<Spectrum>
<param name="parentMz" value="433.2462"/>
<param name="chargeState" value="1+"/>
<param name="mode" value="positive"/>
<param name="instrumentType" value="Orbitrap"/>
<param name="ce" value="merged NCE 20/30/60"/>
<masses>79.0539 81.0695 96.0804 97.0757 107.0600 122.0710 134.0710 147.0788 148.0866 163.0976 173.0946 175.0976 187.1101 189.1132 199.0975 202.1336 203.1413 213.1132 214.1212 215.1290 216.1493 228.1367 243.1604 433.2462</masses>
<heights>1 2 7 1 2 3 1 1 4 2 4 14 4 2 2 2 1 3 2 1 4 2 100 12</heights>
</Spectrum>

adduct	[M+H]+
formula	C23H28N8O
rdbe	14
groups	aniline nitrogen, piperidine, pyrazole, pyrimidine
smiles	c1nc(OCC2CCN(c3cc(C)nc4cc(C)nn34)CC2)cc(-n2nc(C)cc2C)n1
